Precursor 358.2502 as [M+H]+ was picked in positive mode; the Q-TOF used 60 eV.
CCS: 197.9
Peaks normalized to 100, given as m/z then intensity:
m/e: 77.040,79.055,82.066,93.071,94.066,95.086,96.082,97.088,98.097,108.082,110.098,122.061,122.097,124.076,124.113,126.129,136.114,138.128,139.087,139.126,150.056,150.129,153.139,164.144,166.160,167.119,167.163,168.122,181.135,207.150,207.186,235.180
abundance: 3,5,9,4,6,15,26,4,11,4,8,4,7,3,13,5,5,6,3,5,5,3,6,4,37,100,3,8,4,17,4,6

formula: C21H31N3O2
smiles: O=C(c1noc2c1CCCC2)N1CCC2(CCN(CC3CCC3)CC2)C1
name: 8-(cyclobutylmethyl)-2-(4,5,6,7-tetrahydro-1,2-benzoxazole-3-carbonyl)-2,8-diazaspiro[4.5]decane
